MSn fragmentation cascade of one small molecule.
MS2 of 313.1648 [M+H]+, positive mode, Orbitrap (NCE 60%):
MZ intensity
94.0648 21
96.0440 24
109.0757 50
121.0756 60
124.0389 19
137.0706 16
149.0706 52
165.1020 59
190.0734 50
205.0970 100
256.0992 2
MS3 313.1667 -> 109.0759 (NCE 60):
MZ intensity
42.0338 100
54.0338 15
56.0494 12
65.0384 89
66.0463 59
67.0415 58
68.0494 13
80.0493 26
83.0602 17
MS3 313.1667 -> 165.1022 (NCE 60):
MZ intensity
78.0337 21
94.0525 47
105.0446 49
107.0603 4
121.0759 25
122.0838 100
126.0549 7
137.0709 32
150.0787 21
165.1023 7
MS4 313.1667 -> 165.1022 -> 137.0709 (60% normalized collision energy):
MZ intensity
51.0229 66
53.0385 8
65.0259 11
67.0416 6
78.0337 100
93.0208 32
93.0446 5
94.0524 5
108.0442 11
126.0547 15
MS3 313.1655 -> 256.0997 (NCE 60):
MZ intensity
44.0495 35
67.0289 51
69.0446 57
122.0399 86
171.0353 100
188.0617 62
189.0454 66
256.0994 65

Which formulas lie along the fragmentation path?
C17H21N4O2+ -(C11H12N2O2)-> C6H9N2+
C17H21N4O2+ -(C8H8N2O)-> C9H13N2O+ -(C2H4)-> C7H9N2O+
1. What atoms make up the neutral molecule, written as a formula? C17H20N4O2
2. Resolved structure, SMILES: c1c(OC)cnc2c1CCCN2C(=O)C1CC1c1ccnn1C
